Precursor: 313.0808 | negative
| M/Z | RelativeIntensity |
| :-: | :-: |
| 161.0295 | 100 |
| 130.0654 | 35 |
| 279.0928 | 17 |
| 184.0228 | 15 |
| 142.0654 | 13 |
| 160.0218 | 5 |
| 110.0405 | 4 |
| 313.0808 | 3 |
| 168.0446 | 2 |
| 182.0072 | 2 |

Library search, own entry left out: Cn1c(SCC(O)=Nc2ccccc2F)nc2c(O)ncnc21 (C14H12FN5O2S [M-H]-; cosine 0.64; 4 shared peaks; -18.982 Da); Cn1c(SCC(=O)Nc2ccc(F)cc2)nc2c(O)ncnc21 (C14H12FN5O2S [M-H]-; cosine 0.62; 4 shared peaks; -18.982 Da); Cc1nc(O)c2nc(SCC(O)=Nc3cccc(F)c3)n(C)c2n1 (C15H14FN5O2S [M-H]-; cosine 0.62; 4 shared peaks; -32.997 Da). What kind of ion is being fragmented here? [M-H]-. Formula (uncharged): C17H15FN2OS. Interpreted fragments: 161.0295 C9H7NS-; 160.0218 C9H6NS-; 130.0654 C9H8N-; 110.0405 C6H5FN-. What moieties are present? amide, thioether, benzene ring, indole, aryl fluoride. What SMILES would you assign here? Cc1[nH]c2ccccc2c1SCC(=O)Nc1ccc(F)cc1. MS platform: Orbitrap ID-X. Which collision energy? NCE 30%.
